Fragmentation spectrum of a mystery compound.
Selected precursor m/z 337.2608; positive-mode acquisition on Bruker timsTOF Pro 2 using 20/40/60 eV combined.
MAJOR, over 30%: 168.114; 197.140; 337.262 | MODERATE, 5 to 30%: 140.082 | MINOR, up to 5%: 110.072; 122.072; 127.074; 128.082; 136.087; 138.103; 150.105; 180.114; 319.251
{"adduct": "[M+H]+", "neutral_mass": "336.2525", "precursor_ion": "C18H33N4O2+", "fragments": "197.140 C9H17N4O+, 168.114 C8H14N3O+, 140.082 C6H10N3O+", "formula": "C18H32N4O2", "rdbe": "5", "groups": "amide, alcohol, piperidine", "smiles": "CCCCC(CC)CC(=O)N1CCCC(c2nnc(CO)n2C)C1", "name": "3-ethyl-1-{3-[5-(hydroxymethyl)-4-methyl-4H-1,2,4-triazol-3-yl]piperidin-1-yl}heptan-1-one"}
